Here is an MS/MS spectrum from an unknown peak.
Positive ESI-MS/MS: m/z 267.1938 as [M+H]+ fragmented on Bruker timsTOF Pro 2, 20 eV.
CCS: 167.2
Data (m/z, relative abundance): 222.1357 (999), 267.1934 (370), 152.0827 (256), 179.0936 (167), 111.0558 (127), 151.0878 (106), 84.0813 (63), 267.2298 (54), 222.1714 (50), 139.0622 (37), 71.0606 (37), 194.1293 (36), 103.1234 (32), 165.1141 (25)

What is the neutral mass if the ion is [M+H]+? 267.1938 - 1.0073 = 266.1865 Da.
Mass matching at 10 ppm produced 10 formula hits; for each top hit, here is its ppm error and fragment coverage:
C9H23FN6O2 -0.5 ppm, 14%
C10H27N4O2P -2.4 ppm, 12%
C12H22N6O +3.8 ppm, 92%
In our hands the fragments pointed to C12H22N6O: +3.8 ppm, RDBE 5.
Reading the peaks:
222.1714 C11H20N5+, loss of formamide (or NH3 + CO) (CH3NO)
222.1357 C10H16N5O+, loss of dimethylamine or ethylamine (C2H7N)
179.0936 C8H11N4O+, loss of C4H12N2
139.0622 C5H7N4O+, loss of C7H16N2
111.0558 C5H7N2O+, loss of C7H16N4
84.0813 C5H10N+, loss of C7H13N5O
Which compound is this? 1-(2-aminoethyl)-N-[2-cyclopropyl-2-(dimethylamino)ethyl]-1H-1,2,3-triazole-4-carboxamide, C12H22N6O, SMILES CN(C)C(CNC(=O)c1cn(CCN)nn1)C1CC1.
